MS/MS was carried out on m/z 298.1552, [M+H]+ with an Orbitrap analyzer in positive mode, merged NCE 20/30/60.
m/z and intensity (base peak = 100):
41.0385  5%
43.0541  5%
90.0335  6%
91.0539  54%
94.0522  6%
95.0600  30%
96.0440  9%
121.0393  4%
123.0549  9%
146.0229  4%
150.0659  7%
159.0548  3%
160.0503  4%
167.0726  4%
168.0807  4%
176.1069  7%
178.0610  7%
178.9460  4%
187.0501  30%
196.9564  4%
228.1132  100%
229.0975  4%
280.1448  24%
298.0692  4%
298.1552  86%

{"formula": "C17H19N3O2", "smiles": "CC(C)C(=O)Nc1cc(C(=O)NCc2ccccc2)ccn1"}
